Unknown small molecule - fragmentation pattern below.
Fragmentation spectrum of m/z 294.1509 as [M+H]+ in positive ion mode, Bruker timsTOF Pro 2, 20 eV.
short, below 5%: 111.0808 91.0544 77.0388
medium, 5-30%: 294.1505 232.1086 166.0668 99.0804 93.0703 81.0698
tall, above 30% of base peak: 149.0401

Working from [M+H]+: M = 294.1509 - 1.0073 = 293.1436 Da.
Mass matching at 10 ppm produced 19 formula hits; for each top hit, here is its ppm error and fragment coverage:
C9H20FN7OS +0.7 ppm, 24%
C16H20FNO3 +3.1 ppm, 100%
C10H21FN5O2P +6.6 ppm, 24%
C19H19NO2 +7.0 ppm, 95%
C9H17F2N7O2 +8.3 ppm, 24%
m/z 232.1086: C14H16O3+ (C16H20FNO3); unassigned (C19H19NO2).
We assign C16H20FNO3, which fits the MS/MS peaks best (+3.1 ppm; RDBE = 7).
Product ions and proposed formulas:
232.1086 C14H16O3+, loss of C2H5FN
166.0668 C9H9FNO+, loss of C7H12O2
149.0401 C9H6FO+, loss of C7H15NO2
99.0804 C6H11O+, loss of C10H10FNO2
93.0703 C7H9+, loss of C9H12FNO3
81.0698 C6H9+, loss of C10H12FNO3
Likely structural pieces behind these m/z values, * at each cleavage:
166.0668 *NCc1cc2cc(F)ccc2o1
149.0401 *Cc1cc2cc(F)ccc2o1
99.0804 *CC1(*)CCOCC1
The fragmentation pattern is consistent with OCCC1(NCc2cc3cc(F)ccc3o2)CCOCC1, formula C16H20FNO3.
